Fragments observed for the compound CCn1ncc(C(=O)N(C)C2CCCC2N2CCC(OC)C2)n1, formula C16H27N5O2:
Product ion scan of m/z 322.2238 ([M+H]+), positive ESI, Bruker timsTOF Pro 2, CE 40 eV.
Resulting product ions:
67.0549,3;96.0199,8;124.0515,100;137.0827,2;155.0937,25;221.1403,50
